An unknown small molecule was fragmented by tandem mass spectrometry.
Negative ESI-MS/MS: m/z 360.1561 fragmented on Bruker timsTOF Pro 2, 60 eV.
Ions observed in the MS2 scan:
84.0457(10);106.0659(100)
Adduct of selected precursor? [M+HCOO]-
Write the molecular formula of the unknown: C17H21N3O3
Predicted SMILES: N(CCc1ccncc1C)C(=O)N1CCOC(c2ccco2)C1
